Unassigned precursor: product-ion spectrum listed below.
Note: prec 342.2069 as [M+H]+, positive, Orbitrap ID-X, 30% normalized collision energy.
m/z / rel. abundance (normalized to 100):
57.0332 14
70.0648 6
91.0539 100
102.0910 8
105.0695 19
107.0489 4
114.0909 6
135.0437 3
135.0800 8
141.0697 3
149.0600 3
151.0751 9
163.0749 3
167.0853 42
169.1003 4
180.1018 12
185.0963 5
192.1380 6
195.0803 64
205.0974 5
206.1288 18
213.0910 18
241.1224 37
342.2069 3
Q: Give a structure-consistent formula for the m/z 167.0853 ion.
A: C13H11+
Q: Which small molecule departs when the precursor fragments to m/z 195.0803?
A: C7H17NO2
Q: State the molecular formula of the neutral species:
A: C21H27NO3
Q: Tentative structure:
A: CCOc1cccc(CNCC2CCCO2)c1OCc1ccccc1
Q: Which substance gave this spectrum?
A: 1-[2-(benzyloxy)-3-ethoxyphenyl]-N-(tetrahydrofuran-2-ylmethyl)methanamine
